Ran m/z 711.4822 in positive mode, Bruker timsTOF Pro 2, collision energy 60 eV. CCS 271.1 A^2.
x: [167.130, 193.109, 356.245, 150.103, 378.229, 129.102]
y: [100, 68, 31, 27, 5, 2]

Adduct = [2M+H]+
Formula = C20H29N5O
Groups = urea, benzene ring
Smiles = CC(C)c1ccc(CCNC(=O)NCc2nnc3n2CCCCC3)cc1
